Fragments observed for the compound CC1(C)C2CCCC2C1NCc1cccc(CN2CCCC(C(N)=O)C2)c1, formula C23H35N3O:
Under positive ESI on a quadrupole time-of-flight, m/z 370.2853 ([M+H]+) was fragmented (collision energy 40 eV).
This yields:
{"mzs": [370.286, 248.176, 242.190, 231.150, 123.117, 120.081, 105.070, 95.086, 81.070, 79.055, 69.070, 67.054], "intensities": [6, 22, 4, 34, 100, 9, 65, 10, 74, 9, 7, 20]}
